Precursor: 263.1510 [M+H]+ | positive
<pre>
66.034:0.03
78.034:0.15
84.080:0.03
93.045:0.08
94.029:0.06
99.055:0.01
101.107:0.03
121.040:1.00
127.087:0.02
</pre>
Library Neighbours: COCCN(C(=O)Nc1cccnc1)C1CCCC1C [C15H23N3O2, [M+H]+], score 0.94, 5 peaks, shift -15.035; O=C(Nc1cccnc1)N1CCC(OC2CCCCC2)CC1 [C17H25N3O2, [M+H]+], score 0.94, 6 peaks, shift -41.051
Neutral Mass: 262.1430
Candidate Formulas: C10H19FN4O3 (-1.5 ppm), C13H18N4O2 (+2.9 ppm), C13H26OS2 (+4.6 ppm), C8H19ClN8 (+6.1 ppm); 8 CHNOPSFCl formulas within 10 ppm
Formula: C13H18N4O2
Smiles: CC(=O)N1CCCN(C(=O)Nc2cccnc2)CC1
Instrument: Bruker timsTOF Pro 2
Collision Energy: 60 eV
Ccs: 157.6
